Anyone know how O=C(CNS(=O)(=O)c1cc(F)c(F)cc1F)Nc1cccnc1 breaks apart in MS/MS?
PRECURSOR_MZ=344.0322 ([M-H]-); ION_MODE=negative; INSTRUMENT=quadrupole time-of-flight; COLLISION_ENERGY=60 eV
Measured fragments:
m/z 77.966, rel_int 33, assignment NO2S-
m/z 86.004, rel_int 2
m/z 90.999, rel_int 6, assignment C6F-
m/z 93.015, rel_int 3, assignment C6H2F-
m/z 93.046, rel_int 47, assignment C5H5N2-
m/z 106.010, rel_int 5
m/z 111.006, rel_int 100, assignment C6HF2-
m/z 113.021, rel_int 12, assignment C6H3F2-
m/z 122.004, rel_int 5
m/z 129.014, rel_int 2
m/z 131.011, rel_int 49, assignment C6H2F3-
m/z 146.022, rel_int 4
m/z 189.978, rel_int 9, assignment C6H2F2NO2S-
m/z 203.043, rel_int 13
m/z 205.059, rel_int 5
m/z 209.984, rel_int 6, assignment C6H3F3NO2S-
